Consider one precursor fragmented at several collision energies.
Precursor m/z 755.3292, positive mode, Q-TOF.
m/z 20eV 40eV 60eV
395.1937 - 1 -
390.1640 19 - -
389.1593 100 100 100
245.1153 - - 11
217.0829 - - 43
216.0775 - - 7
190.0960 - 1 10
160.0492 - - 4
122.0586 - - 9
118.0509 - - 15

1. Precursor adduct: [2M+Na]+
2. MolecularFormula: C20H22N4O3
3. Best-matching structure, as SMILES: CC(Oc1cnc2ccccc2c1)C(=O)NC1CCOC1c1nccn1C
